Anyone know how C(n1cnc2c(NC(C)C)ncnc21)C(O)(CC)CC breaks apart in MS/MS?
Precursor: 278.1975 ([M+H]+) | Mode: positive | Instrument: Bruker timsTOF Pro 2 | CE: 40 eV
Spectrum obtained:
Strong: 136.062. Medium: 119.036; 178.109. Weak: 236.151.
Collision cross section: 169.3
